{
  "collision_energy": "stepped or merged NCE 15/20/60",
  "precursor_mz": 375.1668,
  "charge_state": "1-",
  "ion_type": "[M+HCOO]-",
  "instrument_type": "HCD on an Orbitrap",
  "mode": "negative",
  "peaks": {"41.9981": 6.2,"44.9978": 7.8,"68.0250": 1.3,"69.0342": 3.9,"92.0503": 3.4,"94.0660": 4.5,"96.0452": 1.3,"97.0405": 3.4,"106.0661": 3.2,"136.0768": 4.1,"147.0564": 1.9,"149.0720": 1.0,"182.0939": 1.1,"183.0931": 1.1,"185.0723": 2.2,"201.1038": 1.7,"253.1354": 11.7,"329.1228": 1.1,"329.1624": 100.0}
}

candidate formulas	C15H24F2N4S (-1.1 ppm), C17H22N4O3 (-1.8 ppm), C16H26O7 (+2.3 ppm), C10H28ClN6O2P (-4.2 ppm), C12H25F3N4OS (-4.6 ppm); 22 CHNOPSFCl formulas within 5 ppm
formula	C17H22N4O3
neutral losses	CH2O2 (formic acid from the adduct) to 329.1624
groups	amide, alcohol, benzene ring
smiles	CC(NC(=O)Cn1cc(C2(O)CCOCC2)nn1)c1ccccc1
